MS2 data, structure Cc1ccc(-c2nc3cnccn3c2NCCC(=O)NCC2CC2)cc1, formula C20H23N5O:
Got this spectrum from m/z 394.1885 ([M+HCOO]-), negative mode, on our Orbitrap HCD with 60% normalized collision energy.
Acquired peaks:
41.003 ... 2% C2HO-; 44.998 ... 100%; 58.029 ... 14% C2H4NO-; 66.034 ... 4% C4H4N-; 112.076 ... 43%
